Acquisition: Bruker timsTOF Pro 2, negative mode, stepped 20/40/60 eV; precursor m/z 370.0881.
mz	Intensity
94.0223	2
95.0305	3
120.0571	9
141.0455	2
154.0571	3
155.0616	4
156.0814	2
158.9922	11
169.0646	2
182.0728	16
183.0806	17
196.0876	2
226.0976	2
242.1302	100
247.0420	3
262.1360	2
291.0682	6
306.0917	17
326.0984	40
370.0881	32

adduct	[M-H]-
neutral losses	CO2 (carbon dioxide) to 326.0984
formula	C15H18FN3O5S
smiles	O=S(=O)(Nc1c(C)nn(CCOC)c1C)c1ccc(C(=O)O)cc1F
